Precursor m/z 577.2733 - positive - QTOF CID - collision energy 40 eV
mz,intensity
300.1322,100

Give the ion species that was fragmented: [2M+Na]+
Which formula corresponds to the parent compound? C14H19N3O3
Which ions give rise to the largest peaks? 300.1322 C14H19N3NaO3+
